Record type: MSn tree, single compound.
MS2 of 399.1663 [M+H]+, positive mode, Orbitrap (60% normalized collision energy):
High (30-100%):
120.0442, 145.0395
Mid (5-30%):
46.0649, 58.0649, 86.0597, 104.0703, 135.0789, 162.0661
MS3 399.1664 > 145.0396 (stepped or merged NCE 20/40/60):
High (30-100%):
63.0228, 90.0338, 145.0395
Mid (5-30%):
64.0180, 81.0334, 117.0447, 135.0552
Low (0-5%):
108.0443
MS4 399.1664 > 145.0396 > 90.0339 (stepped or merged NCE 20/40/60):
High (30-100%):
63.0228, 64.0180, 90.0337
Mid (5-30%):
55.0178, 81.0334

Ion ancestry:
C20H23N4O5+ -(C12H18N2O4)-> C8H5N2O+ -(C2HNO)-> C6H4N+
Question: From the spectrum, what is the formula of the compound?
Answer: C20H22N4O5
Question: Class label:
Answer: Phenylpropanoids and polyketides > Depsides and depsidones
Question: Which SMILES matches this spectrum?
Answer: O(CC(=O)N(C)C)C(=O)Cc1ccc(OC(=O)c2ccc(N=C(N)N)cc2)cc1
Question: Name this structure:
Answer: Camostat Mesilate
